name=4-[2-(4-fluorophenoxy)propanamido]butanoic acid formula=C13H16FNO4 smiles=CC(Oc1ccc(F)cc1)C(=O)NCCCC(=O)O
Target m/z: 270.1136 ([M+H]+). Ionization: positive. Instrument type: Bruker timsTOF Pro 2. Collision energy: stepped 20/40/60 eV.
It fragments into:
139.0563 100 C8H8FO+
86.0606 97 C4H8NO+
140.0711 57 C7H10NO2+
95.0295 48 C6H4F+
109.0454 28 C7H6F+
111.0608 23 C7H8F+
91.0550 15
112.0768 14 C6H10NO+
